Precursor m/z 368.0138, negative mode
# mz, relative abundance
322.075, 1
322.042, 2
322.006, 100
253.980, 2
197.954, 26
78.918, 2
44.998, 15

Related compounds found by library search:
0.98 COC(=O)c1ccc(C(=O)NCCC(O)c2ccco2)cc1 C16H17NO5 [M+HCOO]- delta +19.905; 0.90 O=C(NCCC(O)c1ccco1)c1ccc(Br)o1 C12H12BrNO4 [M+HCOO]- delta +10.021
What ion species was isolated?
[M+HCOO]-
Anyone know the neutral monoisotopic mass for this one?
323.0157
What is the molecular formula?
C14H14BrNO3
Give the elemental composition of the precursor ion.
C15H15BrNO5-
Can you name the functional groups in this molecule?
amide, alcohol, benzene ring, furan, aryl bromide
Candidate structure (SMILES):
C(O)(CCNC(=O)c1cccc(Br)c1)c1ccoc1
Instrument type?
Orbitrap ID-X
CE:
20% (normalized)
